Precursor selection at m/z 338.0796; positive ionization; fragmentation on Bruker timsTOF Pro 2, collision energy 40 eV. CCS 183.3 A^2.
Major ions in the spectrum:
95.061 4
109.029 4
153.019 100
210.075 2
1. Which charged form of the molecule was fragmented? [M+H]+
2. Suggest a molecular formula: C16H16ClNO5
3. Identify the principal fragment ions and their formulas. 153.019 C7H5O4+; 109.029 C6H5O2+
4. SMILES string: Cc1cc(C(=O)O)oc1C(=O)NCC(C)Oc1cccc(Cl)c1
5. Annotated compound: 5-{[2-(3-chlorophenoxy)propyl]carbamoyl}-4-methylfuran-2-carboxylic acid
